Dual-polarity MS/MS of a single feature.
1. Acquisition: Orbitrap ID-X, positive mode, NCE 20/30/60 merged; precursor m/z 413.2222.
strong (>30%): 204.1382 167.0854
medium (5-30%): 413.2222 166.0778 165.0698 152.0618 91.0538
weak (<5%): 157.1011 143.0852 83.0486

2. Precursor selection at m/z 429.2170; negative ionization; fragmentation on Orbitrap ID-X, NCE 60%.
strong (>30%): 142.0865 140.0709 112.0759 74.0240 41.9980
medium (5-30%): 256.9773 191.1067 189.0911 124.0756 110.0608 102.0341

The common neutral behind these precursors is 430.2255 from 413.2222 as [M+H-H2O]+, 430.2243 from 429.2170 as [M-H]-.
1. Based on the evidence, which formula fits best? C27H30N2O3
2. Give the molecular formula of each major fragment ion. from the [M+H-H2O]+ precursor, 204.1382 C13H18NO+, 167.0854 C13H11+, 166.0778 C13H10+, 165.0698 C13H9+, 152.0618 C12H8+
3. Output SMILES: O=C(NCC(O)(c1ccccc1)C1CCOCC1)NC(c1ccccc1)c1ccccc1
